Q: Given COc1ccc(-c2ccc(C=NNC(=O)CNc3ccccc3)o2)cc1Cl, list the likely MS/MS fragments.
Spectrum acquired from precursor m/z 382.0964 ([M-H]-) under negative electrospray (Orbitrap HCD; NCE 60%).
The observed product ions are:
41.998 45
106.017 41
107.025 42
125.988 20
126.996 23
149.072 9
153.983 42
162.996 88
170.037 9
177.011 13
190.991 34
205.007 60
206.002 16
206.025 15
207.009 74
218.002 55
218.997 64
233.013 38
234.021 100
